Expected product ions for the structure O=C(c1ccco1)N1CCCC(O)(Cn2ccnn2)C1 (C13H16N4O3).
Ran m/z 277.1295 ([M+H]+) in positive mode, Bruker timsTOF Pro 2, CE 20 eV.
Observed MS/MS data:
```
[95.0129,100]
[96.0807,9]
[97.0647,6]
[162.0920,12]
[178.0870,28]
[190.0869,69]
[194.0819,2]
[208.0981,11]
[249.1235,5]
[259.1181,2]
[277.1293,22]
```
